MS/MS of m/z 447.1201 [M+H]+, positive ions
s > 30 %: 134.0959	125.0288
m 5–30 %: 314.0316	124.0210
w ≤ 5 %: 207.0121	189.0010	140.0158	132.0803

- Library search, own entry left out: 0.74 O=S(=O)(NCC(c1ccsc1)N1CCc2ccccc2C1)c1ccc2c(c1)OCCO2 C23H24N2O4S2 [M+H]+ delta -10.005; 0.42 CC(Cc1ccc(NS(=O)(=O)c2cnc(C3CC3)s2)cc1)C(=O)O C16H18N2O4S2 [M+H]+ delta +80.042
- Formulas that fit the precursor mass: C27H17F3O3 (-0.3 ppm), C22H23FN2O3S2 (-1.3 ppm), C23H27O3PS2 (-2.5 ppm), C16H28ClF5O2S2 (-2.5 ppm), C20H22F4N2OS2 (+4.2 ppm); 156 CHNOPSFCl formulas within 5 ppm
- Chemical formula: C22H23FN2O3S2
- For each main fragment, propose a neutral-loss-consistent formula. 314.0316 C13H13FNO3S2+; 140.0158 C6H6NOS+; 134.0959 C9H12N+; 125.0288 C6H7NS+; 124.0210 C6H6NS+
- Enter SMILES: COc1ccc(F)cc1S(=O)(=O)NCC(c1cccs1)N1CCc2ccccc2C1
- Instrument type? Orbitrap ID-X
- Collision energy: 30% (normalized)
